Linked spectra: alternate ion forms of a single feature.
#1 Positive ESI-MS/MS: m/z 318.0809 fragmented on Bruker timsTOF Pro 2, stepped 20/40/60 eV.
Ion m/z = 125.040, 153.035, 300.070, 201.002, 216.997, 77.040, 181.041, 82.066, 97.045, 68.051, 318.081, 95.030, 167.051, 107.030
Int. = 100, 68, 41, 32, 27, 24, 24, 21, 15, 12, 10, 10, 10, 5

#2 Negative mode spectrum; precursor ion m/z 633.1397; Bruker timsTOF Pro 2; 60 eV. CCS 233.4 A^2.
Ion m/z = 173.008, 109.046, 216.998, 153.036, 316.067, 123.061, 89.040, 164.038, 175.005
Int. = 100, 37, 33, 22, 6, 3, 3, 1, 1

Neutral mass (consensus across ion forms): 317.0736 from 318.0809 as [M+H]+; 317.0735 from 633.1397 as [2M-H]-
Formula	C13H16FNO5S
Fragments	from the [M+H]+ precursor, 300.070 C13H15FNO4S+; 216.997 C8H6FO4S+; 201.002 C8H6FO3S+; 153.035 C8H6FO2+; 125.040 C7H6FO+
Smiles	CCC1(O)CN(S(=O)(=O)c2cc(C(=O)O)cc(F)c2C)C1
